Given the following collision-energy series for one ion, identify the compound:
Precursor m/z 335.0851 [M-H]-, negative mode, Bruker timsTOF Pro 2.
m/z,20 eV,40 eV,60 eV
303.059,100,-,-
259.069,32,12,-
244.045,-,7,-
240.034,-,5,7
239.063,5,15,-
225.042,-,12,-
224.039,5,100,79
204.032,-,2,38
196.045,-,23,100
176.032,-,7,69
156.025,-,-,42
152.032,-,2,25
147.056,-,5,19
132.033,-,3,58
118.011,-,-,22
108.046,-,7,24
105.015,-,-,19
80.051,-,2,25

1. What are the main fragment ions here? 303.059 C15H9F2N2O3-; 259.069 C14H9F2N2O-; 239.063 C14H8FN2O-; 204.032 C10H6NO4-; 152.032 C8H4F2N-; 147.056 C8H7N2O-; 132.033 C7H4N2O-; 108.046 C6H6NO-
2. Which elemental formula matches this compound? C16H14F2N2O4
3. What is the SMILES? COC(=O)C(NC(=O)c1ccn(C)c(=O)c1)c1cc(F)ccc1F
